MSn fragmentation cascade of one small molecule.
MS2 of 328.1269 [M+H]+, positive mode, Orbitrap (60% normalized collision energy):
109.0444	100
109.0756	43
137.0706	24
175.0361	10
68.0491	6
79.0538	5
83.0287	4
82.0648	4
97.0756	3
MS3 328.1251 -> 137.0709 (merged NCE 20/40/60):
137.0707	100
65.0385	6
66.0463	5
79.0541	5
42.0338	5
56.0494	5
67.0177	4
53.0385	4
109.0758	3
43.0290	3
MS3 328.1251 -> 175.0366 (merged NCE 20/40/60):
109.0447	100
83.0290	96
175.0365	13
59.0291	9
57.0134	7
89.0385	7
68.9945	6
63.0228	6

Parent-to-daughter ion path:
C15H17F3N3O2+ -(C8H8F3NO)-> C7H9N2O+
C15H17F3N3O2+ -(C7H11N3O)-> C8H6F3O+
formula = C15H16F3N3O2
smiles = Cc1cc(C)n(CC(=O)NCc2ccccc2OC(F)(F)F)n1
